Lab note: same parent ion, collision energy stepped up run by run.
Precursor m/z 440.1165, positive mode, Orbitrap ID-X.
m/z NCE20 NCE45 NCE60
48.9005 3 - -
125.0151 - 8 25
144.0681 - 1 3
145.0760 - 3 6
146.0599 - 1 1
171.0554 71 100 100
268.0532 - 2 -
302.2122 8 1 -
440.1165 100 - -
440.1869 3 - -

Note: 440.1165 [C26H19ClN3O2+] is the top peak at low CE, replaced by 171.0554 [C10H7N2O+] once the energy is high.
- What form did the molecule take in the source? [M+H]+
- So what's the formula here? C26H18ClN3O2
- Name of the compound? Entasobulin
- Which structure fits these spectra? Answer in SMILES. O=C(Nc1ccc2ncccc2c1)C(=O)c1cn(Cc2ccc(Cl)cc2)c2ccccc12
